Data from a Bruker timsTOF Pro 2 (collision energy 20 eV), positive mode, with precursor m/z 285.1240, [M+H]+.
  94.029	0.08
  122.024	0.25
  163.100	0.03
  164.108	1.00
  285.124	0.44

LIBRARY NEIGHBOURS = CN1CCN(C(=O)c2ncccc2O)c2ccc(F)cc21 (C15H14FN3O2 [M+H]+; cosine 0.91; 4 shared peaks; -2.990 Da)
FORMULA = C16H16N2O3
PRECURSOR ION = C16H17N2O3+
FRAGMENTS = 164.108 C10H14NO+, 122.024 C6H4NO2+, 94.029 C5H4NO+
SMILES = Cc1ccc2c(c1)OC(C)CN2C(=O)c1ncccc1O
NAME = 2-(2,7-dimethyl-3,4-dihydro-2H-1,4-benzoxazine-4-carbonyl)pyridin-3-ol
